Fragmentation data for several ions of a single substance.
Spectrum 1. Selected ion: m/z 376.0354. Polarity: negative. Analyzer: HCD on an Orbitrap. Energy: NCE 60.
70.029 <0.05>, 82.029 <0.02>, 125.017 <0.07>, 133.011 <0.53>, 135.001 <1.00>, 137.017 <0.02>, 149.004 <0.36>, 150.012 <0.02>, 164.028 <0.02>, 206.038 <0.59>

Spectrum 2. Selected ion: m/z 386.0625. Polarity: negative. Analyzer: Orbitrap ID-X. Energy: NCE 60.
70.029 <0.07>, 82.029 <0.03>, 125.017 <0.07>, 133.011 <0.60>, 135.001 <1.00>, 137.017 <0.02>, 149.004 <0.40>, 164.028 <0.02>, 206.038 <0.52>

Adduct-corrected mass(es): 341.0660 from 376.0354 as [M+Cl]-; 341.0643 from 386.0625 as [M+HCOO]-.
Determine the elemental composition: C17H15N3OS2. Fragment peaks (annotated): from the [M+Cl]- precursor, 70.029 C3H4NO-. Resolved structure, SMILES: c12ccncc1nc(NCC(C)(O)c1cc3ccccc3s1)s2. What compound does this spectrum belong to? 2-(1-benzothiophen-2-yl)-1-({[1,3]thiazolo[4,5-c]pyridin-2-yl}amino)propan-2-ol.
